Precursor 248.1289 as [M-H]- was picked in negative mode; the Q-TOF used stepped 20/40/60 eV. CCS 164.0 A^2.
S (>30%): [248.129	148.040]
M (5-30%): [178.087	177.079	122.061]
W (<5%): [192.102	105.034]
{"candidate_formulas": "C14H19NO3 (-1.3 ppm), C8H20N5O2P (+2.9 ppm), C7H16FN7O2 (+4.9 ppm); 9 CHNOPSFCl formulas within 10 ppm", "formula": "C14H19NO3", "smiles": "CCC(=O)Nc1ccc(C)c(OC2CCOC2)c1"}
